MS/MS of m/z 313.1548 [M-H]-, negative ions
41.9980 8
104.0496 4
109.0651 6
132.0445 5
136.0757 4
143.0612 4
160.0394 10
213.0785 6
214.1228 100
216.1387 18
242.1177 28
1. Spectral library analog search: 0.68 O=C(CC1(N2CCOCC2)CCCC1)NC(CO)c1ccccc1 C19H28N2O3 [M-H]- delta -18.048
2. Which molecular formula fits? C18H22N2O3
3. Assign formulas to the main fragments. 242.1177 C15H16NO2-; 216.1387 C14H18NO-; 214.1228 C14H16NO-
4. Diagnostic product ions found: 41.9980 = cyanate
5. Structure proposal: N#CCCN(Cc1ccccc1)C(=O)C1CCCCC1C(=O)O
6. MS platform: Orbitrap ID-X
7. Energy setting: 60% (normalized)
